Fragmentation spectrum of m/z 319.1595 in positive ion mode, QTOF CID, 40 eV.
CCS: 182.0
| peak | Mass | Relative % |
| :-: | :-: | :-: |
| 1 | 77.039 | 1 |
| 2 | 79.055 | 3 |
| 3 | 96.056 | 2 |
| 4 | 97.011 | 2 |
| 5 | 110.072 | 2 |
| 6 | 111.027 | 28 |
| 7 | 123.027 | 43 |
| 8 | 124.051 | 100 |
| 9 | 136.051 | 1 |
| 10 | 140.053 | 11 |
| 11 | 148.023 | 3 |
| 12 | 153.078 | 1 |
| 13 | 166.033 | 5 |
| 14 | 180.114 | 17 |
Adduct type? [M+H]+. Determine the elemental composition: C16H22N4OS. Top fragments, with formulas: 180.114 C9H14N3O+; 140.053 C7H10NS+; 124.051 C5H6N3O+; 123.027 C7H7S+; 111.027 C6H7S+. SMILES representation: CCC(C)n1nc(NC(=O)N2CCc3sccc3C2)cc1C.
